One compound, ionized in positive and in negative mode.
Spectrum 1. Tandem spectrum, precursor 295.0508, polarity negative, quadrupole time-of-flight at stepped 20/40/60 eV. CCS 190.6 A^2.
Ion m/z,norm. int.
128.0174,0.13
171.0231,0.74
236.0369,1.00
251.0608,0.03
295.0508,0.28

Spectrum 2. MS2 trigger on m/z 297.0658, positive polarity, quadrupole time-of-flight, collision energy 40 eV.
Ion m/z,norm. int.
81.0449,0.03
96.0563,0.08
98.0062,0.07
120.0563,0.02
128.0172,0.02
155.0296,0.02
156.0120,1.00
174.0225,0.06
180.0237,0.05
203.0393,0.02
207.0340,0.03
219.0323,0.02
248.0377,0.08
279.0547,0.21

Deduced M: 296.0581 from 295.0508 as [M-H]-, 296.0585 from 297.0658 as [M+H]+.
formula: C11H12N4O4S
fragments: from the [M+H]+ precursor, 279.0547 C11H11N4O3S+, 248.0377 C10H8N4O2S+, 156.0120 C6H6NO2S+, 98.0062 C4H4NS+, 96.0563 C4H6N3+
smiles: COCc1nc(C(=O)Nc2ccn(CC(=O)O)n2)cs1
